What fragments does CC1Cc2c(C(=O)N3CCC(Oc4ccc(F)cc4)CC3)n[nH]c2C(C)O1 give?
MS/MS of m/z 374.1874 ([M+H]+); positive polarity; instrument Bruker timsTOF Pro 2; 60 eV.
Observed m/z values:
m/z 67.0193 / 0.02, 77.0398 / 0.05, 80.0506 / 0.03, 135.0560 / 1.00, 179.0820 / 0.30 (C9H11N2O2+).
